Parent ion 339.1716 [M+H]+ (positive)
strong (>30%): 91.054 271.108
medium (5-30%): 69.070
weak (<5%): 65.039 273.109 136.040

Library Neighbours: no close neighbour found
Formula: C20H22N2O3
Diagnostic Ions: 91.054 = benzyl/tropylium
Groups: carboxylic acid; amide; benzene ring; pyridine
Smiles: Cc1nc(C(=O)N(Cc2ccccc2)C(C)C2CC2)ccc1C(=O)O
Instrument: Bruker timsTOF Pro 2
Collision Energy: stepped 20/40/60 eV
Ccs: 182.1
